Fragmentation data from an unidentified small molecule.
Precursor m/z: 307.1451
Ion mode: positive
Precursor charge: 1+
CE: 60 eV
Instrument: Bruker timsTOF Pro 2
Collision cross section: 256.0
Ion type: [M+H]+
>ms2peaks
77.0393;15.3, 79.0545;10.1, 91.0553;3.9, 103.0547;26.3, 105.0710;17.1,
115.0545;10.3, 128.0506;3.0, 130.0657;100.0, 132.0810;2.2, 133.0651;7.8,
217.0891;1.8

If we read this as [M+H]+, the neutral should be 307.1451 - 1.0073 = 306.1378 Da.
How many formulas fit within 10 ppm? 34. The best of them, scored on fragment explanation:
C19H18N2O2 +3.3 ppm, 100%
C14H19ClN6 +6.0 ppm, 99%
C12H15FN8O +8.3 ppm, 100%
Equal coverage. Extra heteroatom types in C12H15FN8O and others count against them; C19H18N2O2 stands (+3.3 ppm, RDBE 12).
Fragment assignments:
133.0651 C9H9O+, loss of C10H10N2O
130.0657 C9H8N+, loss of C10H11NO2; indolylmethyl (quinolinium)
115.0545 C9H7+, loss of C10H12N2O2
105.0710 C8H9+, loss of C11H10N2O2
103.0547 C8H7+, loss of C11H12N2O2
91.0553 C7H7+, loss of C12H12N2O2; benzyl/tropylium
79.0545 C6H7+, loss of C13H12N2O2
77.0393 C6H5+, loss of C13H14N2O2; phenyl
The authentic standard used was N-[(1R,2S)-2-hydroxy-2,3-dihydro-1H-inden-1-yl]-2-(1H-indol-3-yl)acetamide, C19H18N2O2, SMILES O=C(Cc1c[nH]c2ccccc12)NC1c2ccccc2CC1O.
